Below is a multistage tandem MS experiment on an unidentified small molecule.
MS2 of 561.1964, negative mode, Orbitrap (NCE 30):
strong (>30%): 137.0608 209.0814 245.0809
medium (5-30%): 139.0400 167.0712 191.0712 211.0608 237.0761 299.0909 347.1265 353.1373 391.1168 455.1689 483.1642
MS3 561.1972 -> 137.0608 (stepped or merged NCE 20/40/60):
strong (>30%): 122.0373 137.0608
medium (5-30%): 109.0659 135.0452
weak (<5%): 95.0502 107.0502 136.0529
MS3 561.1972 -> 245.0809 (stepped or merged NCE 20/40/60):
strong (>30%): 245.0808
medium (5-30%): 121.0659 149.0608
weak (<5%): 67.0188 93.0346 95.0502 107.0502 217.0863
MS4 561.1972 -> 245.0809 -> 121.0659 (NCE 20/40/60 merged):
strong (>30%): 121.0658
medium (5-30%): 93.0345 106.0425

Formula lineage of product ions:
C28H33O12- -(C20H24O10)-> C8H9O2-
C28H33O12- -(C14H20O8)-> C14H13O4- -(C6H4O3)-> C8H9O-
{"adduct": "[M+HCOO]-", "formula": "C27H32O10", "class": "Eicosanoids", "np_class": "Terpenoids; Triterpenoids", "smiles": "COC(=O)C(O)C1C2(C)CC3(O)C(C(=O)C2O)C24OC25CC(=O)OC(c2ccoc2)C5(C)CCC4C13C", "reported_from": "Khaya senegalensis, Khaya ivorensis and 1 more"}
